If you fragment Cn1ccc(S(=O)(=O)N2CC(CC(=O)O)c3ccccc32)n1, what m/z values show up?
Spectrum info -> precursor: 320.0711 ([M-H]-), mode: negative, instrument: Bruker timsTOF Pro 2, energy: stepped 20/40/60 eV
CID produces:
81.046(105); 116.050(24); 130.066(75); 145.008(104); 276.082(999); 320.072(552)
CCS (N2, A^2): 166.4
